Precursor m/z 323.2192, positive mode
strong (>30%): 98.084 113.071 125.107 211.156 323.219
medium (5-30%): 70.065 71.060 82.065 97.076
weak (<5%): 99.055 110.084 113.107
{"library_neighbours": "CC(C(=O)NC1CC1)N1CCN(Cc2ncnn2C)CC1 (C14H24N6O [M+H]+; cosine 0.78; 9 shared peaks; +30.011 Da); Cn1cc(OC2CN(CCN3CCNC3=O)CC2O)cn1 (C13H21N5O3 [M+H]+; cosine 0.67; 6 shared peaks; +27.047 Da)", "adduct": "[M+H]+", "neutral_mass": "322.2117", "formula": "C15H26N6O2", "smiles": "CC(C)c1nc(CN2CCN(CCN3CCNC3=O)CC2)no1", "instrument": "Orbitrap ID-X", "collision_energy": "stepped or merged NCE 20/30/45/60"}
